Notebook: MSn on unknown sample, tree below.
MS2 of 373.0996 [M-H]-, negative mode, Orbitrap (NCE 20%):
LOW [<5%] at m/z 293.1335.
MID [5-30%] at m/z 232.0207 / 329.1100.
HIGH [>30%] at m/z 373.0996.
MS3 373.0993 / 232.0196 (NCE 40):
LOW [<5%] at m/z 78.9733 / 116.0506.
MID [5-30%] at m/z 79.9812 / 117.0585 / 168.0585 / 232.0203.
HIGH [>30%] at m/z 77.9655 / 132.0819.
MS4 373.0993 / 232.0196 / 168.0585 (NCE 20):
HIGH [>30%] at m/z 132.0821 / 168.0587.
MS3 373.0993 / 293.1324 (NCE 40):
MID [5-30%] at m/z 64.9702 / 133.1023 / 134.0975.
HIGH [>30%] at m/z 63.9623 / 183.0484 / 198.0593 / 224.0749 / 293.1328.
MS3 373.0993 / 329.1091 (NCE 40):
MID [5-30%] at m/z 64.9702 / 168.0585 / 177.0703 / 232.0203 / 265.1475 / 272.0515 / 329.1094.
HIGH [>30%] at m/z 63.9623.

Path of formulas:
C16H22ClN2O4S-, minus C7H11NO2 gives C9H11ClNO2S-
C16H22ClN2O4S-, minus CHClO2 gives C15H21N2O2S-
C16H22ClN2O4S-, minus CO2 gives C15H22ClN2O2S-
Question: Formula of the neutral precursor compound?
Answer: C16H23ClN2O4S
Question: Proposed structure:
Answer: O=S(=O)(NC1CCN(CC(=O)O)CC1)c1cc(C(C)C)ccc1Cl
